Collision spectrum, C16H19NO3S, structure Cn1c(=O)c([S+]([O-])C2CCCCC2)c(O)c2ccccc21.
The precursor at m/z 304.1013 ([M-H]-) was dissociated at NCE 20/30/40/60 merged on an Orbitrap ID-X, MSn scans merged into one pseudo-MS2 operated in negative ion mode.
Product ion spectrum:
over 30%: 221.014, 222.022, 205.019
5 to 30%: 144.045, 205.991, 174.055, 145.053, 57.975, 162.001, 134.006, 146.024
up to 5%: 172.040, 41.998, 162.055, 87.962, 131.037, 102.035, 304.101, 142.029, 189.042
